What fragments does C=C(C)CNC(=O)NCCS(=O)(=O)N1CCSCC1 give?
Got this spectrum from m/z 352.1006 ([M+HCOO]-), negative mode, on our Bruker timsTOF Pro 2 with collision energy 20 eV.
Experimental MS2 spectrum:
113.0712; 30
120.0131; 2
125.0721; 12
132.0103; 3
149.0389; 36
165.9994; 25
180.0161; 9
209.0436; 4
246.0917; 100
306.0955; 40
352.0997; 10
Ion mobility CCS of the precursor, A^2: 186.8
